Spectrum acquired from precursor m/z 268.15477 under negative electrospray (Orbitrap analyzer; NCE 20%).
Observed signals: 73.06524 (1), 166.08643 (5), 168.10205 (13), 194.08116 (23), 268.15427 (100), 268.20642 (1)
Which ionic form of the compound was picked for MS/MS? [M-H]-
Neutral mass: 269.1627
Formula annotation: C14H23NO4
Interpreted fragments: 194.08116 C10H12NO3-; 168.10205 C9H14NO2-; 166.08643 C9H12NO2-
2D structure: CC(C)(C)OC(=O)N1CC2(CCCC2)CC1C(=O)O
